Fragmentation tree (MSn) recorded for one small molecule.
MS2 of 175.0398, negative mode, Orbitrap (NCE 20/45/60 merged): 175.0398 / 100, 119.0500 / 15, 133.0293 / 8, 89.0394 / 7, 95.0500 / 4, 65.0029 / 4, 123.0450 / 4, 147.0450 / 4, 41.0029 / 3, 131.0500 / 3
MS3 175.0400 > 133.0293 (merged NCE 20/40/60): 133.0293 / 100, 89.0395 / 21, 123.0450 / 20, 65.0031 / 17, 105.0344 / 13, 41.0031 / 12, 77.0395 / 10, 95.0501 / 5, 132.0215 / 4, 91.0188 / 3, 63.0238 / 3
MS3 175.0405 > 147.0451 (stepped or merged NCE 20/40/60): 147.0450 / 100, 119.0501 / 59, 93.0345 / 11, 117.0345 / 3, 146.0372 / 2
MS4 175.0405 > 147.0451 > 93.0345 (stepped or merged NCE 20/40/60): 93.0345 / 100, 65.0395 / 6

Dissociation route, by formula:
C10H7O3- -(C2H2O)-> C8H5O2-
C10H7O3- -(CO)-> C9H7O2- -(C3H2O)-> C6H5O-
Ion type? [M-H]-
Which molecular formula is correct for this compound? C10H8O3
Compound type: Coumarins and derivatives / Hydroxycoumarins
Natural-product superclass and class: Shikimates and Phenylpropanoids > Coumarins > Simple coumarins
Which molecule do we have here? 4-methylumbelliferone
Any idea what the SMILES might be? Cc1cc(=O)oc2cc(O)ccc12
Taxa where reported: Ferula fukanensis
